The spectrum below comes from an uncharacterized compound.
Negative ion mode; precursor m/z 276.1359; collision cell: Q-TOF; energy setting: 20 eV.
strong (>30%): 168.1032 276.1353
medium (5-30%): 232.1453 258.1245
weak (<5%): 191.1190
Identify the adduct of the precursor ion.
[M-H]-
In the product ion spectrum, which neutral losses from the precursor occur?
H2O (water) to 258.1245; CO2 (carbon dioxide) to 232.1453
Which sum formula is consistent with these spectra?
C14H19N3O3
Output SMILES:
O=C(O)C1CC2CCCCC2N1C(=O)c1cn[nH]c1C
